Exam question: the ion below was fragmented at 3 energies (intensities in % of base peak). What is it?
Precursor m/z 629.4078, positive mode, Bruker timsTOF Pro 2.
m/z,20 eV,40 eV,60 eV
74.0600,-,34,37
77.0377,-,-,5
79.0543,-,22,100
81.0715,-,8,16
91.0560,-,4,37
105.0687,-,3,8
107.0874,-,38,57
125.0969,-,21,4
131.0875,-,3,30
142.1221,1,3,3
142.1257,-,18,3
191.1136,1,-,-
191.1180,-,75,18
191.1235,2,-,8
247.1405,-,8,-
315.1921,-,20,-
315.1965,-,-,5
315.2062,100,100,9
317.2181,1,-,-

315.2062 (C19H27N2O2+) rules the low-energy spectrum, and 79.0543 (C6H7+) rules the high-energy one.
Give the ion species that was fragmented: [2M+H]+. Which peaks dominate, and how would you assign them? 315.2062 C19H27N2O2+, 191.1180 C11H15N2O+, 131.0875 C10H11+, 125.0969 C8H13O+, 107.0874 C8H11+, 91.0560 C7H7+, 81.0715 C6H9+, 79.0543 C6H7+. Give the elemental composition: C19H26N2O2. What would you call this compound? 1-(2-cyclopropyloxan-4-yl)-3-[(2,3-dihydro-1H-inden-5-yl)methyl]urea. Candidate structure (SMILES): C1(C2CC2)CC(NC(=O)NCc2ccc3c(c2)CCC3)CCO1.
